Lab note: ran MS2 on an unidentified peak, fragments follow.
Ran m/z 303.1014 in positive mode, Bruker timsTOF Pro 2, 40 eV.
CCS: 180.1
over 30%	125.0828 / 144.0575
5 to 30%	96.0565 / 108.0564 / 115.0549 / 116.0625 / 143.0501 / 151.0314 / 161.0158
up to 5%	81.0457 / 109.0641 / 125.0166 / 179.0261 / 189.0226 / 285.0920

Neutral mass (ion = [M+H]+): 303.1014 - 1.0073 = 302.0941 Da.
Taking C15H15ClN4O from the 58 candidates at 10 ppm (+2.3 ppm error, RDBE 10).
The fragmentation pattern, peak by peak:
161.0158 C10H6Cl+, loss of C5H10N4O
151.0314 C9H8Cl+, loss of C6H8N4O
143.0501 C10H7O+, loss of C5H9ClN4
125.0828 C5H9N4+, loss of C10H7ClO
116.0625 C9H8+, loss of C6H8ClN4O
115.0549 C9H7+, loss of C6H9ClN4O
108.0564 C5H6N3+, loss of C10H10ClNO
96.0565 C4H6N3+, loss of C11H10ClNO
81.0457 C4H5N2+, loss of C11H11ClN2O
Product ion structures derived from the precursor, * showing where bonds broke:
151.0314 *C1CC1c1cccc(Cl)c1
143.0501 *C(=O)C1CC1c1cccc(*)c1
125.0828 *NCc1nccc(N)n1
116.0625 *c1cccc(C2CC2*)c1
What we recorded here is N-[(4-aminopyrimidin-2-yl)methyl]-2-(3-chlorophenyl)cyclopropane-1-carboxamide, with formula C15H15ClN4O and SMILES Nc1ccnc(CNC(=O)C2CC2c2cccc(Cl)c2)n1.
